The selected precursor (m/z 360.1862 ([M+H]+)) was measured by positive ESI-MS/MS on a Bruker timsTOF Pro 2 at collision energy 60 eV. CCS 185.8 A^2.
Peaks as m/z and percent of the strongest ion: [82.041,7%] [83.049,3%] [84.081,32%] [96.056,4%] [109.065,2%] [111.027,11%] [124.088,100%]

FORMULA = C18H25N5OS
SMILES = Cc1csc(CNC(=O)N2CCCCC2c2nnc3n2CCCC3)c1
